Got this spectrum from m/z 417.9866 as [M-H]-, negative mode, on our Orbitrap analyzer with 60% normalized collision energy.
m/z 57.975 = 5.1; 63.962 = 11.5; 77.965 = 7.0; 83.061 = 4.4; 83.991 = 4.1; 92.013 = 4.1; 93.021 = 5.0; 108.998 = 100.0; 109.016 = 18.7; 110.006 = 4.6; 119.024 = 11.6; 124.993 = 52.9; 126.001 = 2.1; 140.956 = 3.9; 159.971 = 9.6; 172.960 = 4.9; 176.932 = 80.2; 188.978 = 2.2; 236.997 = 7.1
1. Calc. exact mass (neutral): 418.9932
2. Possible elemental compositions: C15H15Cl2N3O3S2 (+1.6 ppm), C13H11ClF4NO6P (-2.4 ppm), C13H2F5N5O6 (+3.2 ppm); 129 CHNOPSFCl formulas within 5 ppm
3. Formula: C15H15Cl2N3O3S2
4. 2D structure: CCCNC(=O)NS(=O)(=O)c1cnccc1Sc1ccc(Cl)c(Cl)c1
5. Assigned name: 1-[[4-[(3,4-dichlorophenyl)thio]-3-pyridinyl]sulfonyl]-3-propylurea
